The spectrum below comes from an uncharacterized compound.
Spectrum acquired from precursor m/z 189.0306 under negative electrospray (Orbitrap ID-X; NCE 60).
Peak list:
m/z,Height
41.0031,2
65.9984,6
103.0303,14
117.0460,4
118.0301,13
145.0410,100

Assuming [M-H]-, what neutral mass results? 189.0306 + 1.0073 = 190.0379 Da.
There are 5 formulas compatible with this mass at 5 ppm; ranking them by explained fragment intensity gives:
C9H6N2O3 +0.2 ppm, 100%
C7H8F2N2S +1.3 ppm, 13%
C5H10F3O2P +4.3 ppm, 2%
C4H9F3N2OS -4.7 ppm, 2%
Under C9H6N2O3, m/z 145.0410 reads as C8H5N2O-; under C7H8F2N2S it has no valid formula.
Top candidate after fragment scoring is C9H6N2O3 at +0.2 ppm with RDBE 8.
The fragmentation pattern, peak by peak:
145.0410 C8H5N2O-, loss of carbon dioxide (CO2)
117.0460 C7H5N2-, loss of C2O3
Answer: 4-HYDROXY-1,6-NAPHTHYRIDINE-3-CARBOXYLIC ACID; C9H6N2O3; O=C(O)c1c[nH]c2ccncc2c1=O
Is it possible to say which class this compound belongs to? Organoheterocyclic compounds > Diazanaphthalenes
